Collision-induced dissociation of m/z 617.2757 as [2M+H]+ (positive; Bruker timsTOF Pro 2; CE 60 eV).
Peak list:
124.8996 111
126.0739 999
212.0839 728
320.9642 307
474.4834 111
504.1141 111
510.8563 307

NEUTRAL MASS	308.1348
PRECURSOR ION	C26H39F6N4O6+
FORMULA	C13H19F3N2O3
RDBE	4
GROUPS	alcohol, urea, trifluoromethyl
SMILES	O=C(NC1C2COCC21)N1CCCC(O)(C(F)(F)F)CC1
